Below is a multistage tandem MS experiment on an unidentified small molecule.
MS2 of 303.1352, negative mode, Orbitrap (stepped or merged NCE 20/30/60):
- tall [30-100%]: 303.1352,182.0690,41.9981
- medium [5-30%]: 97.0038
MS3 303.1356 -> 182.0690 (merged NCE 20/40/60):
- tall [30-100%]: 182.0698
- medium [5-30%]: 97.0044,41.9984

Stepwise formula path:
C16H19N2O4- -(C8H9O)-> C8H10N2O3-
{"adduct": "[M-H]-", "formula": "C16H20N2O4", "smiles": "COc1cccc(CC2NC(=O)N(C3CCOC3C)C2=O)c1"}
